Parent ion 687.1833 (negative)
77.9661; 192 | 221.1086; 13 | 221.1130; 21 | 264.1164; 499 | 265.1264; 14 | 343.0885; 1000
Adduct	[2M-H]-
Formula	C13H17FN4O4S
Smiles	NC(=O)c1cc(NC(=O)C2CCN(S(N)(=O)=O)CC2)ccc1F
Instrument	Bruker timsTOF Pro 2
Collision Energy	20/40/60 eV combined
Ccs	241.9
